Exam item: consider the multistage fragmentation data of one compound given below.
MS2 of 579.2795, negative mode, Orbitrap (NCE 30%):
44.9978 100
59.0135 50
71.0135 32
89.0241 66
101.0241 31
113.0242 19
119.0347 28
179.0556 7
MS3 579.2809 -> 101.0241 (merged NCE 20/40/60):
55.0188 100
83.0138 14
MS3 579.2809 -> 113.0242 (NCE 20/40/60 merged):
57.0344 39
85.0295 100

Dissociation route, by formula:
C30H43O11- -(C26H38O8)-> C4H5O3-
C30H43O11- -(C25H38O8)-> C5H5O3-
Adduct: [M+HCOO]-
Formula: C29H42O9
Class: Steroidal glycosides
Smiles: CC12CCC(OC3OC(CO)C(O)C(O)C3O)CC1=CCC1C2CCC2(C)C(C3=CC(=O)OC3)CCC12O
